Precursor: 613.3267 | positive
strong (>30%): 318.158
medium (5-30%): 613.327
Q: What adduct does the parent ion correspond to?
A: [2M+Na]+
Q: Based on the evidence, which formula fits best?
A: C18H21N3O
Q: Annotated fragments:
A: 318.158 C18H21N3NaO+
Q: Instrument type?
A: Bruker timsTOF Pro 2
Q: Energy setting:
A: 20 eV
Q: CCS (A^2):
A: 240.9
